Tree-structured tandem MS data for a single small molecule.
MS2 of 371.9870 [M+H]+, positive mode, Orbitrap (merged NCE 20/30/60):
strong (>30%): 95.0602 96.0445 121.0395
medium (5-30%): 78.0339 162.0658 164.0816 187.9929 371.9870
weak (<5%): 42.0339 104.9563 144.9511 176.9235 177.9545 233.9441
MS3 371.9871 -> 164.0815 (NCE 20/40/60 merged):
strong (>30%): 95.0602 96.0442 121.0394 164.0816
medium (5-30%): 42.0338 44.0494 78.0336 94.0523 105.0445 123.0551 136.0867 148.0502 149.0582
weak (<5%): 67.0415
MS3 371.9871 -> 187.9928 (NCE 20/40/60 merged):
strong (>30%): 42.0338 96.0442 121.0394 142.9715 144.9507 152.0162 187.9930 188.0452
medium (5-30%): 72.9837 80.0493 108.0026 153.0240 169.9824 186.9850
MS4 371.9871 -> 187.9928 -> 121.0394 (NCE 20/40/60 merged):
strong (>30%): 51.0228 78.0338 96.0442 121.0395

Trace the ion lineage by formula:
C13H11ClN3O4S2+ -(C5HClO3S2)-> C8H10N3O+
C13H11ClN3O4S2+ -(C6H4N2O3S)-> C7H7ClNOS+
Give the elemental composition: C13H10ClN3O4S2
Which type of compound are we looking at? Carboxylic acids and derivatives / Amino acids, peptides, and analogues
What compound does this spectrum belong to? Lornoxicam
Canonical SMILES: S1(=O)(=O)c2cc(Cl)sc2C(O)=C(C(=O)Nc2ccccn2)N1C
